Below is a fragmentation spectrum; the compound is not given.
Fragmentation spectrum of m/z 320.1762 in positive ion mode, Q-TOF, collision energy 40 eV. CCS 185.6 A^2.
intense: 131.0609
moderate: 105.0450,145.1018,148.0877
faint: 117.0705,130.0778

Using [M+H]+, the arithmetic 320.1762 - 1.0073 gives 319.1689 Da for M.
Formula: C20H21N3O, +1.4 ppm, RDBE 12 (one of 23 candidates at 10 ppm).
Can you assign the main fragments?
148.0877 C8H10N3+, loss of C12H12O
145.1018 C11H13+, loss of C9H9N3O
131.0609 C8H7N2+, loss of C12H15NO
Formula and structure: C20H21N3O; O=C(Cc1ccc2c(c1)CCCC2)NCc1cn2ccccc2n1
